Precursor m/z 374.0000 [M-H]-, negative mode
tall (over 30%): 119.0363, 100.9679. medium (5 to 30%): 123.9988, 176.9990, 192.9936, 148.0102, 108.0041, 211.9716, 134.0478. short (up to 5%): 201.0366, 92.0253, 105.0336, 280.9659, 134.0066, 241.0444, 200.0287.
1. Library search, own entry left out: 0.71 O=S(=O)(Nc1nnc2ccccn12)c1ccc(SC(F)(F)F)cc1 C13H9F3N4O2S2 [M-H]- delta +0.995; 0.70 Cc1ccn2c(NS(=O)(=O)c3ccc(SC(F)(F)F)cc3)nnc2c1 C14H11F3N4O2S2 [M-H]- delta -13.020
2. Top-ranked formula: C12H8F3N5O2S2
3. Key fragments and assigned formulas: 176.9990 C7H4F3S-; 119.0363 C5H3N4-; 100.9679 CF3S-
4. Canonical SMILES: c1(S(=O)(=O)Nc2nc3ncccn3n2)ccc(SC(F)(F)F)cc1
5. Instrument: Bruker timsTOF Pro 2
6. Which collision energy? 60 eV
7. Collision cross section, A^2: 177.8
